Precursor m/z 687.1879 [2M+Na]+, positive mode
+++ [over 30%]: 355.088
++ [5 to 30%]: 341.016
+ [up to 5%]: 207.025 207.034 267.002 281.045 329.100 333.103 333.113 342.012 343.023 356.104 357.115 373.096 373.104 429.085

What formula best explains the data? C14H15F3N2O4. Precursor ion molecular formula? C28H30F6N4NaO8+. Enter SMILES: NC(=O)C1CN(C(=O)Cc2ccc(OC(F)(F)F)cc2)CCO1. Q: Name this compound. 4-{2-[4-(trifluoromethoxy)phenyl]acetyl}morpholine-2-carboxamide. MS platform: Bruker timsTOF Pro 2. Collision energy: 40 eV. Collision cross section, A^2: 241.3.
